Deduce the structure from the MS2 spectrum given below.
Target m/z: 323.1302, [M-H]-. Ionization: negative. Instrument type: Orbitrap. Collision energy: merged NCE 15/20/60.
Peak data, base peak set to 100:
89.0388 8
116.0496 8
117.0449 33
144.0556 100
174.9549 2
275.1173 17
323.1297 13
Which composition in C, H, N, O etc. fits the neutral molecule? C18H17FN4O
Structure, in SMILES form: Cc1cccc(C(=O)NCCn2cc(-c3ccccc3)nn2)c1F
